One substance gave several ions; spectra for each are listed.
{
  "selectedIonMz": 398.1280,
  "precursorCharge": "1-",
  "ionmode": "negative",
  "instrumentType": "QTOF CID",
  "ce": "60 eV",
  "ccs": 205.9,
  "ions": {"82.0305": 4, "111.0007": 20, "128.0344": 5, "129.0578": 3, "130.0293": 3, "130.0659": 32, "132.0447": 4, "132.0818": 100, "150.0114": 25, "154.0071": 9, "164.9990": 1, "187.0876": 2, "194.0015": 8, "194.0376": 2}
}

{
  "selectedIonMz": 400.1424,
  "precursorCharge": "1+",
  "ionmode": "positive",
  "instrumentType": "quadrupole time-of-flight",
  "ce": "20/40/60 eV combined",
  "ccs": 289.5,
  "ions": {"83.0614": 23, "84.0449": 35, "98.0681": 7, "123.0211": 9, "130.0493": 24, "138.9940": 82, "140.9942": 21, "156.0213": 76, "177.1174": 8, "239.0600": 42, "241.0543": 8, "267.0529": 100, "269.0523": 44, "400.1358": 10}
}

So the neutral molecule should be 399.1353 from 398.1280 as [M-H]-, 399.1351 from 400.1424 as [M+H]+.
State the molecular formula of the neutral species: C21H22ClN3O3. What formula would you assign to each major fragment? from the [M-H]- precursor, 154.0071 C7H5ClNO-; 150.0114 C8H5ClN-; 132.0818 C9H10N-; 130.0659 C9H8N-; 111.0007 C6H4Cl-. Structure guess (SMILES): NC(=O)CCC(NC(=O)c1ccc(Cl)cc1)C(=O)Nc1ccc2c(c1)CCC2.
